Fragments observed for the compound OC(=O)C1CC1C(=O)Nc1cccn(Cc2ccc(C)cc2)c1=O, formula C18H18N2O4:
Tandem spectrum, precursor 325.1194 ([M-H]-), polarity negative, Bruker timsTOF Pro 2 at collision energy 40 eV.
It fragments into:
TALL, > 30 %:
108.033
MEDIUM, 5–30 %:
135.020,176.058
SHORT, ≤ 5 %:
84.045,175.051,213.103
Collision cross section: 188.6
